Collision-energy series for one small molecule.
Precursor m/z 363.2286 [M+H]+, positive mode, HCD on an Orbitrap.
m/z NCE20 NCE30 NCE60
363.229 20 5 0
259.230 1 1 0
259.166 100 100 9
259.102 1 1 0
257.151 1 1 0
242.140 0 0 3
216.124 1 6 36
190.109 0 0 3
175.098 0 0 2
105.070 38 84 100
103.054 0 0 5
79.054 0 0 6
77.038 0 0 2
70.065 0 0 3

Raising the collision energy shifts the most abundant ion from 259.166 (C13H19N6+) to 105.070 (C8H9+).
- What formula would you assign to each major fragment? 259.166 C13H19N6+; 216.124 C11H14N5+; 105.070 C8H9+
- Determine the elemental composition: C21H26N6
- Output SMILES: Cc1cc(C)n(-c2cc(N3CCN(C(C)c4ccccc4)CC3)ncn2)n1
- What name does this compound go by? 4-(3,5-dimethyl-1H-pyrazol-1-yl)-6-[4-(1-phenylethyl)piperazin-1-yl]pyrimidine
